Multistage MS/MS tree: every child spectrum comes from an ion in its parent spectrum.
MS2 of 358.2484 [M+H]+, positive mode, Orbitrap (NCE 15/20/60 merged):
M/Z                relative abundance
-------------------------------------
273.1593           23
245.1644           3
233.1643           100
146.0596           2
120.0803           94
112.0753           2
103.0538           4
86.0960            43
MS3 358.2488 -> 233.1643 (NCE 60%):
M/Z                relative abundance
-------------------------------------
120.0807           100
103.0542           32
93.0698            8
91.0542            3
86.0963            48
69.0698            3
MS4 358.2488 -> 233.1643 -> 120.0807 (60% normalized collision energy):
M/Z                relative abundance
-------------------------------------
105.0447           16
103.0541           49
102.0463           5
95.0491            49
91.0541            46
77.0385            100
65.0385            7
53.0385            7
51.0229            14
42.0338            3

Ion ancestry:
C21H32N3O2+ -(C7H11NO)-> C14H21N2O+ -(C6H11NO)-> C8H10N+
FORMULA: C21H31N3O2
SMILES: O=C(NC1CCCCC1)NC(Cc1ccccc1)C(=O)N1CCCCC1
